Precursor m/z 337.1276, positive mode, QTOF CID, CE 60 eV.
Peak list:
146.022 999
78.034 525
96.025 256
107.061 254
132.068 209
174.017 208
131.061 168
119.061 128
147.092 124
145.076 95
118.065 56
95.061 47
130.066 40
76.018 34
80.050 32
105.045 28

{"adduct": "[M+H]+", "neutral_mass": "336.1198", "formula": "C16H15F3N4O", "groups": "amide, aniline nitrogen, pyridine, pyrrolidine, trifluoromethyl", "smiles": "O=C(NC1CCN(c2ccccn2)C1)c1cccnc1C(F)(F)F"}
